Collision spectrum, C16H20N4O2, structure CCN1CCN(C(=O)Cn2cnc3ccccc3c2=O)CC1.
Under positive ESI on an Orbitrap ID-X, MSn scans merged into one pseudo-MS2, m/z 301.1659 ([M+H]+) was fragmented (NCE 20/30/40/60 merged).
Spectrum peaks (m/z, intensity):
{"mz_values": [44.049,51.023,72.081,75.023,76.018,87.091,102.034,115.123,120.044,129.045,130.029,130.040,159.055,177.066,187.050,301.166],
 "intensity_values": [0.158,0.108,0.155,0.167,0.054,0.022,0.124,0.476,0.142,0.973,0.350,0.456,1.000,0.093,0.659,0.354],
 "annotation": ["C2H6N+","C4H3+","C4H10N+","","","C4H11N2+","","C6H15N2+","C7H6NO+","C8H5N2+","C8H4NO+","","C9H7N2O+","","C10H7N2O2+","C16H21N4O2+"]}
